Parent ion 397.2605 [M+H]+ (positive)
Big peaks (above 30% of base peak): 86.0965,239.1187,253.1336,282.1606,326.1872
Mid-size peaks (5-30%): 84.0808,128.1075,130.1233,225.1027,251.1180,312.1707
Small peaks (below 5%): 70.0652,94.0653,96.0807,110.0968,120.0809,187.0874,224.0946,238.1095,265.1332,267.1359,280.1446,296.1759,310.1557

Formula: C23H32N4O2
Smiles: COc1ccc(-c2ccnc(C3CCN(CC(O)CN(C)C4CC4)CC3)n2)cc1
Instrument: Bruker timsTOF Pro 2
Collision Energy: 40 eV
Ccs: 203.7
